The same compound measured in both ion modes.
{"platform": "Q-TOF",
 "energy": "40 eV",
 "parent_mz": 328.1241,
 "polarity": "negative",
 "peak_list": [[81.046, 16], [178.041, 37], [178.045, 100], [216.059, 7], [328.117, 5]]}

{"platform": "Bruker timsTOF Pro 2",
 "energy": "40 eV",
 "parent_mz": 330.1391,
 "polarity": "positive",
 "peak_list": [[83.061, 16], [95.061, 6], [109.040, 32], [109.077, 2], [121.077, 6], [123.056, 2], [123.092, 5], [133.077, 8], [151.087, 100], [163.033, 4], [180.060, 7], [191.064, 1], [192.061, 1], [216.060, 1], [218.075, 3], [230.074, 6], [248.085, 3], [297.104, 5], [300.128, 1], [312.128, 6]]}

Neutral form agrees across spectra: 329.1314 from 328.1241 as [M-H]-; 329.1318 from 330.1391 as [M+H]+.
1. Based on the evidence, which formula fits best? C16H19N5OS
2. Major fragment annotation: from the [M-H]- precursor, 216.059 C11H10N3S-, 178.045 C8H8N3S-, 81.046 C4H5N2-
3. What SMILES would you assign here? CCc1nc(NC2CCOC2c2nccn2C)c2ccsc2n1
